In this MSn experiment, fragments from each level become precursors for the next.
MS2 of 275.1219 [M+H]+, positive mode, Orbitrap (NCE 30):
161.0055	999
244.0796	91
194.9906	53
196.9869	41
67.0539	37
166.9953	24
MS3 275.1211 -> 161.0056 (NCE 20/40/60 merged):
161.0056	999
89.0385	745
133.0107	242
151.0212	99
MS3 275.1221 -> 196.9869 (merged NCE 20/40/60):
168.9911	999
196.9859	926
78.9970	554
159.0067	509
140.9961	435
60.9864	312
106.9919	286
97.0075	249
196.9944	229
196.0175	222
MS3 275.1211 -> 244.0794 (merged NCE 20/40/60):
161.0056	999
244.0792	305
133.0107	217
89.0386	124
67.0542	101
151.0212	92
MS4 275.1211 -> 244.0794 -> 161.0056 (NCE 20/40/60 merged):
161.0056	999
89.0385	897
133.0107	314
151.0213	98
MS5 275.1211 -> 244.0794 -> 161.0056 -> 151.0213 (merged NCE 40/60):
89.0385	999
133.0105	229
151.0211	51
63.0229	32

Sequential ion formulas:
C15H19N2OS+ -(C6H14N2)-> C9H5OS+
C15H19N2OS+ -(CH5N)-> C14H14NOS+ -(C5H9N)-> C9H5OS+
Neutral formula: C15H18N2OS
Structure, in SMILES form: c1c(C(=O)N(C)C(CN)C2CC2)sc2ccccc12
